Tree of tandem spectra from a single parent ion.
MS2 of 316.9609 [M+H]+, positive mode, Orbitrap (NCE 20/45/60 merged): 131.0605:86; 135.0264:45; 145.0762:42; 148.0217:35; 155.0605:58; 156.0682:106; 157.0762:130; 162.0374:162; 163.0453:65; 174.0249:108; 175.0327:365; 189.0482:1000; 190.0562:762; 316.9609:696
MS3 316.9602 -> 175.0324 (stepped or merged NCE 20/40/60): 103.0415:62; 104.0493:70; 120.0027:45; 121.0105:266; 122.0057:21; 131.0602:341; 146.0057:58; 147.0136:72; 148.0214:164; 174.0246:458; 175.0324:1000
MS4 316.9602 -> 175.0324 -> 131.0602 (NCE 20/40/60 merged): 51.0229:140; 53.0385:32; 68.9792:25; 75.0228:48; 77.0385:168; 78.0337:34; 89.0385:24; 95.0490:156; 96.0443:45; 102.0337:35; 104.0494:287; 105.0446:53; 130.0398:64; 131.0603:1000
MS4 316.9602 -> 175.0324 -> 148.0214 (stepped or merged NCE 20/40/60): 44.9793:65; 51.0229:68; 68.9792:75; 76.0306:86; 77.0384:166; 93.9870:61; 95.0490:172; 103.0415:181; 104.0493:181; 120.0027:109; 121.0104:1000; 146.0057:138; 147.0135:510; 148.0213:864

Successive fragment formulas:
C10H10IN2S+ -(CH3I)-> C9H7N2S+ -(CS)-> C8H7N2+
C10H10IN2S+ -(CH3I)-> C9H7N2S+ -(CHN)-> C8H6NS+
formula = C10H9IN2S
smiles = Cc1sc(C)c(-c2ccncn2)c1I
